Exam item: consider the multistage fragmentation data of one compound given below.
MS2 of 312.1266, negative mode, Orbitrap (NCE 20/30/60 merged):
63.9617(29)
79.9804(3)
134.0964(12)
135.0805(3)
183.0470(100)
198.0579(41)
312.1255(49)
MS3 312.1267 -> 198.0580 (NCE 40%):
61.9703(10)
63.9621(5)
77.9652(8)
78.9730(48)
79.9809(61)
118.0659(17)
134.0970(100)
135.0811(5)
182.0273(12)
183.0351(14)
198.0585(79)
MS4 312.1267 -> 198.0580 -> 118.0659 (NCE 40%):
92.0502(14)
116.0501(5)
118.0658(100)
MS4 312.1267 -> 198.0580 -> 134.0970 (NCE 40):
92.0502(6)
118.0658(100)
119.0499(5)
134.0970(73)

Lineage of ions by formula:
C15H22NO4S- -(C6H10O2)-> C9H12NO2S-
adduct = [M-H]-
formula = C15H23NO4S
smiles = CCCCC(NS(=O)(=O)c1ccc(C(C)C)cc1)C(=O)O
